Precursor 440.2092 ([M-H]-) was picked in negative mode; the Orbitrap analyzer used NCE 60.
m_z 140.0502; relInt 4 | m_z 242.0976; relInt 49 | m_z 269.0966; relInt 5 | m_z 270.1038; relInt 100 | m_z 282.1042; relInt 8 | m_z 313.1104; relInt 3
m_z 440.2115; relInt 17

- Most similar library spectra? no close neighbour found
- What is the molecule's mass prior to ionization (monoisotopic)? 441.2165
- Candidate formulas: C26H27N5O2 (0.0 ppm), C20H34F3NO4S (+0.9 ppm), C19H33F2NO8 (-2.1 ppm), C25H31NO6 (+3.0 ppm); 53 CHNOPSFCl formulas within 5 ppm
- Chemical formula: C26H27N5O2
- Note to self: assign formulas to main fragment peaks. 313.1104 C19H13N4O-; 282.1042 C19H12N3-; 270.1038 C18H12N3-
- Functional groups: amide; tertiary amine; benzene ring; pyridine; morpholine; pyrazole
- Any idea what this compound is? N-[3-(MORPHOLIN-4-YL)PROPYL]-3,6-DIPHENYL-2H-PYRAZOLO[3,4-B]PYRIDINE-4-CARBOXAMIDE
- Structure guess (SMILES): O=C(NCCCN1CCOCC1)c1cc(-c2ccccc2)nc2n[nH]c(-c3ccccc3)c12
